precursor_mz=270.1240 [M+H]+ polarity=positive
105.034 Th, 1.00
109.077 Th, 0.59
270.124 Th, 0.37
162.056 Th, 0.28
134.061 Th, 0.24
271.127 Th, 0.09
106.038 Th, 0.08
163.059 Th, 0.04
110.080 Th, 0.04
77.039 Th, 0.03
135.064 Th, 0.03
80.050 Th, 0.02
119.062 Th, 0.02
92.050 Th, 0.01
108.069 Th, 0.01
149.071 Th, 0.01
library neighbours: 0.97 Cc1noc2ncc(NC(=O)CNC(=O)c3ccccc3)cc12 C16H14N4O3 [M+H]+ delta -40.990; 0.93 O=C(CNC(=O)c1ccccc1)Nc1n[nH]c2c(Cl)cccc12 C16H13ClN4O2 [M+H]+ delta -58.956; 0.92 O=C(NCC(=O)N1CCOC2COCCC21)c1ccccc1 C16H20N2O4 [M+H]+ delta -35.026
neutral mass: 269.1164
formula: C15H15N3O2
fragments: 162.056 C9H8NO2+, 134.061 C8H8NO+, 109.077 C6H9N2+, 105.034 C7H5O+, 77.039 C6H5+
diagnostic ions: 105.034 = benzoyl, 77.039 = phenyl
groups: amide; benzene ring; pyridine
name: 2-(phenylformamido)-N-[(pyridin-4-yl)methyl]acetamide
smiles: O=C(CNC(=O)c1ccccc1)NCc1ccncc1
instrument: Bruker timsTOF Pro 2
collision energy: 20 eV
ccs: 167.5
